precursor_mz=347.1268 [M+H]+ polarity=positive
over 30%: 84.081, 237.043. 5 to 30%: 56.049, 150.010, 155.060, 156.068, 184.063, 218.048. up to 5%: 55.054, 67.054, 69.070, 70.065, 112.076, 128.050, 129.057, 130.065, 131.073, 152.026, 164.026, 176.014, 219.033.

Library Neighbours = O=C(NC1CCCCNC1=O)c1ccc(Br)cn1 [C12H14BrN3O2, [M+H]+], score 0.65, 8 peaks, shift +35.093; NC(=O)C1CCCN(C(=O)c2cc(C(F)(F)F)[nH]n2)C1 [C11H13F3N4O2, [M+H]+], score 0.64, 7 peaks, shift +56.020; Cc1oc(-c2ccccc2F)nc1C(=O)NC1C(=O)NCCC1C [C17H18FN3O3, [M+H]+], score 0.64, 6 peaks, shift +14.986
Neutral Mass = 346.1197
Formula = C17H19ClN4O2
Fragments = 218.048 C11H9ClN3+, 156.068 C10H8N2+, 155.060 C10H7N2+, 84.081 C5H10N+, 56.049 C3H6N+
Smiles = Cc1cc(C(=O)NC2CCCCNC2=O)nn1-c1ccccc1Cl
Instrument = Orbitrap ID-X
Collision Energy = NCE 60
